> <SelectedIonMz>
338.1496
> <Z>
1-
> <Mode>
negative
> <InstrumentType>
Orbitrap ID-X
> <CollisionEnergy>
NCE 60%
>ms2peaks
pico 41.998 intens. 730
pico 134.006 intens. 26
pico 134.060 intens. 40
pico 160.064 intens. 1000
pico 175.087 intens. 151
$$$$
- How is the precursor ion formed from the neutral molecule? [M-H]-
- How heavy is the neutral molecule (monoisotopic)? 339.1583
- Formula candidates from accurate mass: C14H30ClN3S2 (-0.3 ppm), C12H18FN9O2 (+0.4 ppm), C9H22ClF4N7 (+2.2 ppm), C7H21F4N9S (-2.4 ppm), C19H21N3O3 (-4.2 ppm); 24 CHNOPSFCl formulas within 5 ppm
- Identify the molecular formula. C19H21N3O3
- Which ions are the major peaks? 175.087 C10H11N2O-, 160.064 C9H8N2O-, 134.060 C8H8NO-, 41.998 CNO-
- Characteristic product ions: 41.998 = cyanate
- Propose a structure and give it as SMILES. CN1C(=O)CCc2cc(NC(=O)NCC(O)c3ccccc3)ccc21
